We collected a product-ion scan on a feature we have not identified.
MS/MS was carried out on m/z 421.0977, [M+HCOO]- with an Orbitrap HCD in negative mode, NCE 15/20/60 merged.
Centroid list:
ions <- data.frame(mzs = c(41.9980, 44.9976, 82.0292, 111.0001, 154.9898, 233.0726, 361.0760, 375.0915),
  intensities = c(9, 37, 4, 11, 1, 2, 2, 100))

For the [M+HCOO]- case the neutral comes to 421.0977 - 44.9982 = 376.0995 Da.
Formula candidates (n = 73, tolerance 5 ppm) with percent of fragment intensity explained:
C12H17F5N4O2S +0.7 ppm, 100%
C19H18ClFN2O3 +1.3 ppm, 100%
C10H14F2N10O2S +1.3 ppm, 100%
C12H20N6O4S2 +2.0 ppm, 100%
C15H17ClN8S +2.5 ppm, 100%
Both C19H18ClFN2O3 and C12H20N6O4S2 annotate the same product ions, yet the formula is C19H18ClFN2O3 (+1.3 ppm, RDBE 11).
Proposed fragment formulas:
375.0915 C19H17ClFN2O3-, loss of formic acid from the adduct (CH2O2)
82.0292 C4H4NO-, loss of C16H15ClFNO4
41.9980 CNO-, loss of C19H19ClFNO4; cyanate
Solution: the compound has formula C19H18ClFN2O3 and SMILES COc1ccc(Cl)cc1C(=O)NCC1CC(=O)N(c2ccc(F)cc2)C1.
